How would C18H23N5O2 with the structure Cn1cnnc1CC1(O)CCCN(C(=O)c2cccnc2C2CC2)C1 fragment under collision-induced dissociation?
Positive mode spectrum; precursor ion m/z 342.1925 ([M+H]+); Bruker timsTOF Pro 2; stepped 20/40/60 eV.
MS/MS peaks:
91.0547=23 96.0813=5(C6H10N+) 98.0717=6(C4H8N3+) 117.0578=36(C8H7N+) 118.0654=48(C8H8N+) 146.0606=90(C9H8NO+)
148.0768=3(C9H10NO+) 175.0871=2(C10H11N2O+) 179.1297=10(C9H15N4+) 245.1289=46(C14H17N2O2+) 324.1823=8(C18H22N5O+) 342.1932=100(C18H24N5O2+)
